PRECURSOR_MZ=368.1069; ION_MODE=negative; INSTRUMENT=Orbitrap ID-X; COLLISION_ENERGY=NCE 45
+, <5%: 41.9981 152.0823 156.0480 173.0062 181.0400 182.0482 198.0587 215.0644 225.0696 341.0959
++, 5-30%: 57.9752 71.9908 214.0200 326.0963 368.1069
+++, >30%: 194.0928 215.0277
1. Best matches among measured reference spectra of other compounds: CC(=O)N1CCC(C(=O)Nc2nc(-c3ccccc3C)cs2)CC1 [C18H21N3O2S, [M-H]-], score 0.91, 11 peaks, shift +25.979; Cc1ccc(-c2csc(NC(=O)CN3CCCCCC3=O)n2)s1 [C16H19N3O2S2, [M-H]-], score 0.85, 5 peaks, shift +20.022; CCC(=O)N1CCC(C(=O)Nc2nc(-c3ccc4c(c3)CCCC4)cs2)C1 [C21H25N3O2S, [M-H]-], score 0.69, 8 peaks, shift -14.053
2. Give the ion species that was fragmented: [M-H]-
3. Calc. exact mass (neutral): 369.1147
4. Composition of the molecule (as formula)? C19H19N3O3S
5. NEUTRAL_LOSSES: CHN (hydrogen cyanide) to 341.0959; C2H2O (ketene) to 326.0963
6. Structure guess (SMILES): CC(=O)N1CCC(C(=O)Nc2nc(-c3cc4ccccc4o3)cs2)CC1
